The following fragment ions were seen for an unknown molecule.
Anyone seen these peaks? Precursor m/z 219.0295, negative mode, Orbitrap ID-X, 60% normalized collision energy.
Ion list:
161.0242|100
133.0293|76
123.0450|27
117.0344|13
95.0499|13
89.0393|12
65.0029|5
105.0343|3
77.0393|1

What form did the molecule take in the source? [M-H]-
Determine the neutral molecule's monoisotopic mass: 220.0372
Which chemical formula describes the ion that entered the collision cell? C11H7O5-
Assign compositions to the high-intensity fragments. 161.0242 C9H5O3-; 133.0293 C8H5O2-; 117.0344 C8H5O-
Label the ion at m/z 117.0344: C8H5O-
Seeing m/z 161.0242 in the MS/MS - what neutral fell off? C2H2O2
Elemental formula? C11H8O5
Anyone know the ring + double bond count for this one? 8
Which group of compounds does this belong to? Phenylpropanoids and polyketides / Coumarins and derivatives
Moieties: carboxylic acid, benzene ring
Structure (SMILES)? c1c(OCC(=O)O)ccc2ccc(=O)oc12
